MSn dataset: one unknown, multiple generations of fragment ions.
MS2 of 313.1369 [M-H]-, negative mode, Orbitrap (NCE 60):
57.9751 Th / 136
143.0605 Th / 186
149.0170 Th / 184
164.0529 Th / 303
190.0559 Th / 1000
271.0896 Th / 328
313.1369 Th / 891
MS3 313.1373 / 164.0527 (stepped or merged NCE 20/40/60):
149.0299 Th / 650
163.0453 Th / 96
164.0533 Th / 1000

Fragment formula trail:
C18H21N2OS-, minus C9H11NO gives C9H10NS-
1. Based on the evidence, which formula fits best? C18H22N2OS
2. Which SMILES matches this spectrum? CC1CCc2c(sc(NC(=O)C3CC4CCC3C4)c2C#N)C1
